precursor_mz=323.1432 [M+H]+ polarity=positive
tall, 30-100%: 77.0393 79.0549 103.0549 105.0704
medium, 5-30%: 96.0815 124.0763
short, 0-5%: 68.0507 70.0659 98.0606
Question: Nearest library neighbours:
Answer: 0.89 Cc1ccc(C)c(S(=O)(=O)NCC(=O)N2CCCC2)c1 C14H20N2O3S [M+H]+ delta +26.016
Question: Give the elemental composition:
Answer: C16H22N2O3S
Question: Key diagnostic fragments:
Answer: 77.0393 = phenyl, 70.0659 = pyrrolinium (proline/pyrrolidine immonium)
Question: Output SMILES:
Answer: C=CCN1CCC(N(C)S(=O)(=O)c2ccc(C)c(C)c2)C1=O
Question: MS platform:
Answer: Bruker timsTOF Pro 2
Question: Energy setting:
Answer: 60 eV
Question: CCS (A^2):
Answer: 175.2
